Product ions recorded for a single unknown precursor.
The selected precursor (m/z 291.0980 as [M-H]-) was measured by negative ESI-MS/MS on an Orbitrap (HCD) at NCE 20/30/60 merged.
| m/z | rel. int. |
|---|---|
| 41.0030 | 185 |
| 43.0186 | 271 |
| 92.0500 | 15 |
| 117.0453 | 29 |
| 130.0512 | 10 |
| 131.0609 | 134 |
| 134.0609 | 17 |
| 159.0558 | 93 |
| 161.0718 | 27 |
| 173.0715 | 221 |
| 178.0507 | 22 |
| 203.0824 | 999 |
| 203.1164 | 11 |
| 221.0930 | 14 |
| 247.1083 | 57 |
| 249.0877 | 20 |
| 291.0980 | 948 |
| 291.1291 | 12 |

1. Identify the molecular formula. C14H16N2O5
2. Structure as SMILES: C1(C(=O)O)CN(C(=O)c2ccc(NC(C)=O)cc2)CCO1
